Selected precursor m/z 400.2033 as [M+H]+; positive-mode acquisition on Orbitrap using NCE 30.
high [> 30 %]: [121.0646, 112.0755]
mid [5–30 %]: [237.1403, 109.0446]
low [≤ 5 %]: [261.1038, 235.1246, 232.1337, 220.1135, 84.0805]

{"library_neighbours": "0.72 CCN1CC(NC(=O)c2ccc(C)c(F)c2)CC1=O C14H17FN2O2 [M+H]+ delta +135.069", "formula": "C22H26FN3O3", "fragments": "237.1403 C13H18FN2O+; 121.0646 C8H9O+; 112.0755 C6H10NO+; 109.0446 C7H6F+; 84.0805 C5H10N+", "groups": "amide, methoxy, urea, benzene ring, piperidine, aryl fluoride", "smiles": "COc1cccc(CNC(=O)N2CCC(C(=O)NCc3ccc(F)cc3)CC2)c1"}
